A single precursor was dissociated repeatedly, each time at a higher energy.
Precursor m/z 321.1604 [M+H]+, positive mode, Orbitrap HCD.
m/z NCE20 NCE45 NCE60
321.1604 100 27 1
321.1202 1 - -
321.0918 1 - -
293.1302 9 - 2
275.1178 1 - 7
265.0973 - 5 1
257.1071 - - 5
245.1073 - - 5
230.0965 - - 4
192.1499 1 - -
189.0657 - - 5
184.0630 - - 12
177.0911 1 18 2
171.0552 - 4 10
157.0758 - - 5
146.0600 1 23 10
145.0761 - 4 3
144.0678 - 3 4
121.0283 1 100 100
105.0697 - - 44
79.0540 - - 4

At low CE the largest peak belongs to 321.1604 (C20H21N2O2+); by high CE, 121.0283 (C7H5O2+) is largest.
1. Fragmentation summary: 177.0911 C11H13O2+, 171.0552 C10H7N2O+, 146.0600 C9H8NO+, 121.0283 C7H5O2+, 105.0697 C8H9+
2. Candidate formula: C20H20N2O2
3. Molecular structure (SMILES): CC(C)COc1ccc(C(=O)Nc2cccc3ncccc23)cc1
